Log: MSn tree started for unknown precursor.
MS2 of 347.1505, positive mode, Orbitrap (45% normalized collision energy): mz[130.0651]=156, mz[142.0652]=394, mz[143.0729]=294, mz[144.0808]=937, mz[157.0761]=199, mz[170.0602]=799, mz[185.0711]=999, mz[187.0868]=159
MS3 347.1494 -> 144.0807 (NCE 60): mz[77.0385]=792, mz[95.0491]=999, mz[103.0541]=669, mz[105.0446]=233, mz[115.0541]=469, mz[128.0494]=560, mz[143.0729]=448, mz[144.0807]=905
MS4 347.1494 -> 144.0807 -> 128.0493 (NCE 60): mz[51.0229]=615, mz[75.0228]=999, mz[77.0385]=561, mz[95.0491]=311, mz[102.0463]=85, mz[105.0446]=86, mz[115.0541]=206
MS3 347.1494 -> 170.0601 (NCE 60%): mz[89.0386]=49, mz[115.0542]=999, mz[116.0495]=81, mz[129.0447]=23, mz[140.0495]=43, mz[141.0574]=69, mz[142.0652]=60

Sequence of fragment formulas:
C20H19N4O2+ -(C10H9N3O2)-> C10H10N+ -(CH4)-> C9H6N+
C20H19N4O2+ -(C9H11N3O)-> C11H8NO+
{"adduct": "[M+H]+", "formula": "C20H18N4O2", "smiles": "CC(=O)Nc1ccc(C=NNC(=O)c2cc3ccccc3nc2C)cc1"}
